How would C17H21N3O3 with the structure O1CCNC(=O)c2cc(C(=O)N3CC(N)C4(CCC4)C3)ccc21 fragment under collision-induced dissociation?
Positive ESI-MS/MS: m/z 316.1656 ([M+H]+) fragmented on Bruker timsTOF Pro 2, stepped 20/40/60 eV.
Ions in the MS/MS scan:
strong (>30%): 147.009 [C8H3O3+] 190.051 [C10H8NO3+] 316.167 [C17H22N3O3+]
medium (5-30%): 299.140 [C17H19N2O3+]
weak (<5%): 79.018 91.018 [C6H3O+] 119.014 [C7H3O2+] 162.056 [C9H8NO2+]
